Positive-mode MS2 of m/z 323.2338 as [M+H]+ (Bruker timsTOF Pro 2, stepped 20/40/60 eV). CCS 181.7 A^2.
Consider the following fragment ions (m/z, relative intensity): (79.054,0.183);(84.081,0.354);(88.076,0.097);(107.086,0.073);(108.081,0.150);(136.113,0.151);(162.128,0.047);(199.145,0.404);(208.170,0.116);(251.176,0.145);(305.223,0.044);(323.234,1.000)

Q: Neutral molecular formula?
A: C18H30N2O3
Q: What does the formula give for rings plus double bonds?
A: 5
Q: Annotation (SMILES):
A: CC1(C)CN(CC(=O)N2CCOCC2)CC2(CC3CCC2C3)O1
Q: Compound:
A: 2-[(1S,2R,4R)-6',6'-dimethylspiro[bicyclo[2.2.1]heptane-2,2'-morpholin]-4'-yl]-1-(morpholin-4-yl)ethan-1-one
